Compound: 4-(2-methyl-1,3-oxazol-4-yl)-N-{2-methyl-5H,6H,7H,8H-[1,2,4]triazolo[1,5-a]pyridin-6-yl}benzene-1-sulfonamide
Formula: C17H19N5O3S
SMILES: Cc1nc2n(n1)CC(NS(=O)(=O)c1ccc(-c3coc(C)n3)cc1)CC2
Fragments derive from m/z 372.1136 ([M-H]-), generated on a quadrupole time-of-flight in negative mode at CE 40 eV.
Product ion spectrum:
96.0569, 8%
104.0518, 17%
130.0539, 15%
132.0459, 3%
149.0827, 4%
158.0619, 21%
173.0726, 38%
174.0562, 7%
222.0233, 21%
237.0343, 100%
372.1160, 28%
Ion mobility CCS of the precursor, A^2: 196.4
